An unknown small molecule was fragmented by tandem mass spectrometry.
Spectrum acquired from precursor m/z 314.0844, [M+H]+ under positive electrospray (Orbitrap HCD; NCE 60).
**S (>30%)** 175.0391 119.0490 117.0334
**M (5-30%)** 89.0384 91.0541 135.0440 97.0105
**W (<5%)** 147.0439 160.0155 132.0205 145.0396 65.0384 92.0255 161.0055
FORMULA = C17H15NO3S
SMILES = c1ccc(SC)c(NC(=O)c2cc3cccc(OC)c3o2)c1
